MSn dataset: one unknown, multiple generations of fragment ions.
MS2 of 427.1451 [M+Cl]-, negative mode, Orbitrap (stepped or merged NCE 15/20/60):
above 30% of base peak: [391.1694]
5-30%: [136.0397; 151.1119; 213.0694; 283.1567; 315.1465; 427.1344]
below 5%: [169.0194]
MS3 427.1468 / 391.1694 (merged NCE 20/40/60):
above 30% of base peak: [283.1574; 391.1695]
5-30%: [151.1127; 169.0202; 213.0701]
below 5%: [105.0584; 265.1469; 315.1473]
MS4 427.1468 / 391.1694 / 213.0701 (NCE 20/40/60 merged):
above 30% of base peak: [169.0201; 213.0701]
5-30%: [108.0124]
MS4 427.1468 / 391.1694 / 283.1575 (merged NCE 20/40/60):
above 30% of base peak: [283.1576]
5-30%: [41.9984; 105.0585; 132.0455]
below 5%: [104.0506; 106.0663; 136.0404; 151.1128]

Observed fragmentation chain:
C20H28ClN2O4S-, minus ClH gives C20H27N2O4S-, minus C11H14O2 gives C9H13N2O2S-
C20H28ClN2O4S-, minus ClH gives C20H27N2O4S-, minus C2H6NO2S gives C18H21NO2-
- Give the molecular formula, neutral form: C20H28N2O4S
- Can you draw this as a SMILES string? Cc1ccc(S(=O)(=O)N(C)C)cc1NC(=O)C12CCC(C)(C(=O)C1)C2(C)C
- Give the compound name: N-{5-[(dimethylamino)sulfonyl]-2-methylphenyl}-4,7,7-trimethyl-3-oxobicyclo[2.2.1]heptane-1-carboxamide
